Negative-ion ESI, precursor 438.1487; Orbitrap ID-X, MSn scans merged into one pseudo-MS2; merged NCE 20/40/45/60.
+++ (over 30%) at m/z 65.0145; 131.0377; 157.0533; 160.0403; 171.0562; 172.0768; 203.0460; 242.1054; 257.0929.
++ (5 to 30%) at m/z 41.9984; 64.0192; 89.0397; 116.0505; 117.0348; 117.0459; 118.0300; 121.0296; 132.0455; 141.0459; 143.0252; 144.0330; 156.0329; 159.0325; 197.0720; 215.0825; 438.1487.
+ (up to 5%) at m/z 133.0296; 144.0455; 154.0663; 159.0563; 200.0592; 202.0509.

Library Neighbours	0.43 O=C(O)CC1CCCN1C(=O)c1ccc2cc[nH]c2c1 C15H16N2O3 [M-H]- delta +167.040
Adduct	[M-H]-
Formula	C23H25N3O4S
Precursor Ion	C23H24N3O4S-
Groups	amide; aniline nitrogen; sulfonamide; benzene ring
Name	N-{3-ETHYL-4-[4-METHYL-3-(1,2,3,4-TETRAHYDROQUINOLINE-1-SULFONYL)PHENYL]-1,2-OXAZOL-5-YL}ACETAMIDE
Smiles	CCc1noc(NC(C)=O)c1-c1ccc(C)c(S(=O)(=O)N2CCCc3ccccc32)c1
